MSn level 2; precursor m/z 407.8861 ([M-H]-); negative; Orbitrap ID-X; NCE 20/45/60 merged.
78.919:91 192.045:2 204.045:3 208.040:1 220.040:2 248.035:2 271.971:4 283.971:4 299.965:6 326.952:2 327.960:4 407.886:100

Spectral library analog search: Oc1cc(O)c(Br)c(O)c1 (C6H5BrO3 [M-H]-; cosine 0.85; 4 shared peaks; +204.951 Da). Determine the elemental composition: C15H9Br2NO3. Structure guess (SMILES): O=C1Nc2ccc(Br)cc2C1=Cc1cc(O)c(O)c(Br)c1. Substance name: LC3-mHTT-IN-AN1.
